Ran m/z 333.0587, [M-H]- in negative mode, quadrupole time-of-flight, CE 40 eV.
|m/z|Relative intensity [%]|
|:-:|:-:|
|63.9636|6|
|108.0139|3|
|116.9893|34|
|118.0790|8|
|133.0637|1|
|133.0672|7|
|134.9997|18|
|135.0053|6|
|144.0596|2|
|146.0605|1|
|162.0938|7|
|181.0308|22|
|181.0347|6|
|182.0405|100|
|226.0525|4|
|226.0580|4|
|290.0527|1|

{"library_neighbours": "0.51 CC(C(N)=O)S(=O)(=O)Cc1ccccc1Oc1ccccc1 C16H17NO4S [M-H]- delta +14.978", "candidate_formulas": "C12H18N2O5S2 (+0.8 ppm), C14H15N4O2PS (+1.9 ppm), C13H17ClFN2O3P (+3.1 ppm), C10H21ClFN2O3PS (-7.0 ppm), C11H19N4O2PS2 (-8.2 ppm); 105 CHNOPSFCl formulas within 10 ppm", "formula": "C12H18N2O5S2", "fragments": "182.0405 C9H10O2S-; 134.9997 C3H5NO3S-; 116.9893 C3H3NO2S-; 108.0139 C2H6NO2S-; 63.9636 O2S-", "smiles": "CC(C(N)=O)S(=O)(=O)Cc1cccc(S(=O)(=O)N(C)C)c1"}
